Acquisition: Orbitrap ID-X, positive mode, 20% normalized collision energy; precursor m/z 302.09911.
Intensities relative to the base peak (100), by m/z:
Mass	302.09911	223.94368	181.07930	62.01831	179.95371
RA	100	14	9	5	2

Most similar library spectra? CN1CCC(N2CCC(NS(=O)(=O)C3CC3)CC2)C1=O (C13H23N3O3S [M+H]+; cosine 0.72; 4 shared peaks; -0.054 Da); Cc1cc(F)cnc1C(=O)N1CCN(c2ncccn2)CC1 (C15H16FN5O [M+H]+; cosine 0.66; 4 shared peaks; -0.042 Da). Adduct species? [M+H]+. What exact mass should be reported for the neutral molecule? 301.0919. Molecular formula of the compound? C12H19N3O2S2. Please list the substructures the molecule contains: sulfonamide, piperidine, thiazole. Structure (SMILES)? Cc1cnc(N2CCCC(NS(=O)(=O)C3CC3)C2)s1.
